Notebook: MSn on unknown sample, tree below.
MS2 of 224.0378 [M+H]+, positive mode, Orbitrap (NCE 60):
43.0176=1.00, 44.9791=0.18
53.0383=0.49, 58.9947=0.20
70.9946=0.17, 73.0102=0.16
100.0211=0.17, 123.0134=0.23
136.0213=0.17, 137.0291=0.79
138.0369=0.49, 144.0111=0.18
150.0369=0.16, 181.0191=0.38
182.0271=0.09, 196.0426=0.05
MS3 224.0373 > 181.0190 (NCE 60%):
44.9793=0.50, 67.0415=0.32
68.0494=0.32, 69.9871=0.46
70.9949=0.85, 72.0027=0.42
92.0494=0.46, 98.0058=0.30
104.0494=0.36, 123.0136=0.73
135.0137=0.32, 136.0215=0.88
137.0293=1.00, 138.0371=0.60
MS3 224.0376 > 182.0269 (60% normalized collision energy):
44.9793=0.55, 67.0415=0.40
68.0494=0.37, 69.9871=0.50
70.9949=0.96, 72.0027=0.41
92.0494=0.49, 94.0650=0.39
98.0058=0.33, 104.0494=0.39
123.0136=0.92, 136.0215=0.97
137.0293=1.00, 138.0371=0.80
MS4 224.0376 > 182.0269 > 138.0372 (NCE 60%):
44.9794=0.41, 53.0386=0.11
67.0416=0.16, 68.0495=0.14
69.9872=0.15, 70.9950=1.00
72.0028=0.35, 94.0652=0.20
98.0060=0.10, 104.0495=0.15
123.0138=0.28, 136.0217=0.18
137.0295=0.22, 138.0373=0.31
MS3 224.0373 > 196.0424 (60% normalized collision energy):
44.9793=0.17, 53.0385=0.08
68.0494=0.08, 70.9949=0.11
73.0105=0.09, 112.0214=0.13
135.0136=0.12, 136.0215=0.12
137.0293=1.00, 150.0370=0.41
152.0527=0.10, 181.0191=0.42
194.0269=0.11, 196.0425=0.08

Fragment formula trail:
C10H10NO3S+ -(C2H3O)-> C8H7NO2S+
C10H10NO3S+ -(C2H2O)-> C8H8NO2S+ -(CO2)-> C7H8NS+
C10H10NO3S+ -(CO)-> C9H10NO2S+
Which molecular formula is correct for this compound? C10H9NO3S
Q: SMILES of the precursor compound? Cc1ccc(-c2nc(C)c(C(=O)O)s2)o1
